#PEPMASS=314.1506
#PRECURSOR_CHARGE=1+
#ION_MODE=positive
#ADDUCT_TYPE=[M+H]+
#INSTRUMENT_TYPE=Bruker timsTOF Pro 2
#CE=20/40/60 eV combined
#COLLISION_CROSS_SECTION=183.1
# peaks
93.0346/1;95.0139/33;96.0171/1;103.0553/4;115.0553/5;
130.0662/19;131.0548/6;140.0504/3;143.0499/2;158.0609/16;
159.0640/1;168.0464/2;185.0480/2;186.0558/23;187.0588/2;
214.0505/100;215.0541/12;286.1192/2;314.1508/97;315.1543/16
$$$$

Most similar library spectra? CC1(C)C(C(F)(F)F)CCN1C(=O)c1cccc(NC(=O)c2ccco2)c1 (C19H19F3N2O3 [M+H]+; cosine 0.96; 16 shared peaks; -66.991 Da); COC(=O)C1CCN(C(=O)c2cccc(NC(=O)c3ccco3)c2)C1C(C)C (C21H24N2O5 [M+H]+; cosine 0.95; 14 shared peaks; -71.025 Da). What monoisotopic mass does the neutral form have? 313.1426. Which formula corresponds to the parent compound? C17H19N3O3. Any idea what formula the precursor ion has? C17H20N3O3+. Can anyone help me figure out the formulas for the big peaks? 214.0505 C12H8NO3+; 186.0558 C11H8NO2+; 95.0139 C5H3O2+. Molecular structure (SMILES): CN(C(=O)c1cccc(NC(=O)c2ccco2)c1)C1CCNC1.
